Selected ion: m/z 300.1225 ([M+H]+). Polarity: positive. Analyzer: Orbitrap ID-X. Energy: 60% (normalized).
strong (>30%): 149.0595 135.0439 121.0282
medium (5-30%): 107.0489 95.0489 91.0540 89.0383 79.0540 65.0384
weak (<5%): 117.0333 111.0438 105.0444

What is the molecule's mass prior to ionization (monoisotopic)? 299.1158. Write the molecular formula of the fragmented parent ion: C17H18NO4+. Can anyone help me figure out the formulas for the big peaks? 149.0595 C9H9O2+, 135.0439 C8H7O2+, 121.0282 C7H5O2+, 107.0489 C7H7O+, 95.0489 C6H7O+, 91.0540 C7H7+, 89.0383 C7H5+, 79.0540 C6H7+. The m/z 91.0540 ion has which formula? C7H7+. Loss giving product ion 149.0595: C8H9NO2. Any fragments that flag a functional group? 91.0540 = benzyl/tropylium. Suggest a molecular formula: C17H17NO4. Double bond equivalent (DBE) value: 10. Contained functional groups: carboxylic acid; amide; benzene ring. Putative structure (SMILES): CCOc1ccc(C(=O)NCc2cccc(C(=O)O)c2)cc1.
